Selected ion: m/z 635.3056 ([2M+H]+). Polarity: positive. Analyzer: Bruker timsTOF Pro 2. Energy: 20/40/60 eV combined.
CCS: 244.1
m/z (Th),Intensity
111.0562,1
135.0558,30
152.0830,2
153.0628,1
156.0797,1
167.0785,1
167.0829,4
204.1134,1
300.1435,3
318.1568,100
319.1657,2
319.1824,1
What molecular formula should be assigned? C15H19N5O3
What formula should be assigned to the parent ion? C30H39N10O6+
Formula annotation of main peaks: 318.1568 C15H20N5O3+, 167.0829 C8H11N2O2+, 135.0558 C7H7N2O+
Propose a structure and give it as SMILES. Cn1cc(OC2COCC2NC(=O)c2cc3n(n2)CCC3)cn1
